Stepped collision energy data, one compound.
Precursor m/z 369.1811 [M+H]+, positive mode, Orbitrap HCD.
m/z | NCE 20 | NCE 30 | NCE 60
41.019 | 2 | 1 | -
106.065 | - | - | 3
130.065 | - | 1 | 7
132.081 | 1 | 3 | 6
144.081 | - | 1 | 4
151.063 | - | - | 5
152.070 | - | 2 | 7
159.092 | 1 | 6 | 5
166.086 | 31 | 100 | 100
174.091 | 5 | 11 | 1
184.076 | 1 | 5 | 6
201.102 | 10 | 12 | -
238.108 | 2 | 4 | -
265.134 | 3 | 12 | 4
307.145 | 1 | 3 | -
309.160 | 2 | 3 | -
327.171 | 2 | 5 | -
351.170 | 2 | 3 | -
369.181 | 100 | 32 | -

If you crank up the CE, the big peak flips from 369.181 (C21H25N2O4+) to 166.086 (C9H12NO2+).
FORMULA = C21H24N2O4
NP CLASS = Alkaloids > Tryptophan alkaloids
SMILES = CC=C1CN2C3Cc4c([nH]c5ccccc45)C2(O)CC1C3(CO)C(=O)OC
NAME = 19Z-16-epi-Voacarpine
REPORTED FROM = Gelsemium elegans, Gelsemium sempervirens
